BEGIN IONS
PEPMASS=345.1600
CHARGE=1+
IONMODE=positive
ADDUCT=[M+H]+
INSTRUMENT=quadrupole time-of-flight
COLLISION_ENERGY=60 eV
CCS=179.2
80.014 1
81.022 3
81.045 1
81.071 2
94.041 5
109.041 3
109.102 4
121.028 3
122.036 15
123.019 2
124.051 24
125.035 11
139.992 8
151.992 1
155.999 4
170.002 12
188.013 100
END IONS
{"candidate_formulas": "C11H25FN4O5S (-0.7 ppm), C14H24N4O4S (+2.6 ppm), C20H19F3N2 (+7.8 ppm), C18H26ClFO3 (-7.9 ppm), C10H17F5N8 (+9.0 ppm); 63 CHNOPSFCl formulas within 10 ppm", "formula": "C14H24N4O4S", "fragments": "170.002 C5H4N3O2S+; 139.992 C4H2N3OS+; 124.051 C5H6N3O+; 122.036 C5H4N3O+; 94.041 C4H4N3+", "groups": "amide; methoxy; sulfonamide; pyrazole", "smiles": "O=C(NCC1(COC)CCCCC1)c1cnn(C)c1S(N)(=O)=O"}
